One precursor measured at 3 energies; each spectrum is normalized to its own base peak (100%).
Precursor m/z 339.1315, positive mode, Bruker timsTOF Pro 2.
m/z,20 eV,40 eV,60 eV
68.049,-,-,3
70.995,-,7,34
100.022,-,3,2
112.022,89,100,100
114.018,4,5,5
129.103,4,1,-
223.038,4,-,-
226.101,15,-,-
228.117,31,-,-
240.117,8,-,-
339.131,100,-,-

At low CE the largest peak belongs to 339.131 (C15H23N4OS2+); by high CE, 112.022 (C5H6NS+) is largest.
What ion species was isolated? [M+H]+
Give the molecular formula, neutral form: C15H22N4OS2
Structure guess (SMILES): Cc1ncc(CN2CCN(Cc3cnc(C)s3)CC(O)C2)s1
